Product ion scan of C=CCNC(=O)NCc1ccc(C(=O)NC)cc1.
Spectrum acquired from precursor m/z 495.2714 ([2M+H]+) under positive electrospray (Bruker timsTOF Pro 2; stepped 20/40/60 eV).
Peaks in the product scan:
strong (>30%): 248.140 [C13H18N3O2+]
medium (5-30%): 120.081 [C8H10N+] 148.076 [C9H10NO+] 191.081 [C10H11N2O2+] 217.098 [C12H13N2O2+]
weak (<5%): 136.077 [C8H10NO+] 160.041 [C9H6NO2+]
